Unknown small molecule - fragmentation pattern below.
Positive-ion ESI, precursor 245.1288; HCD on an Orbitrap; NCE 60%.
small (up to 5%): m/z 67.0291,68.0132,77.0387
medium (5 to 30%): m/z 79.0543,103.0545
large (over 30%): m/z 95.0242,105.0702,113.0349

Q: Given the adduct [M+H]+, what is the neutral mass? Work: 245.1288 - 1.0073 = 244.1215 Da.
7 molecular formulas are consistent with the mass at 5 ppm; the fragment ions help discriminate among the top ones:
C14H16N2O2 +1.4 ppm, 100%
C11H17FN2O3 -3.3 ppm, 96%
C9H17ClN6 +4.9 ppm, 58%
Fragments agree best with C14H16N2O2, which has 8 rings plus double bonds and a +1.4 ppm error.
So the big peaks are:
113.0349 C4H5N2O2+, loss of C10H12
105.0702 C8H9+, loss of C6H8N2O2
103.0545 C8H7+, loss of C6H10N2O2
95.0242 C4H3N2O+, loss of C10H14O
79.0543 C6H7+, loss of C8H10N2O2
77.0387 C6H5+, loss of C8H12N2O2; phenyl
Fragment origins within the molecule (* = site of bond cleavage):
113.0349 *OC(=O)c1cncn1*
105.0702 *C(C)c1ccccc1
103.0545 *C(C)c1ccccc1
95.0242 *C(=O)c1cncn1*
So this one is Etomidate, C14H16N2O2, with SMILES CCOC(=O)c1cncn1C(C)c1ccccc1.
Identify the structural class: Azoles / Imidazoles
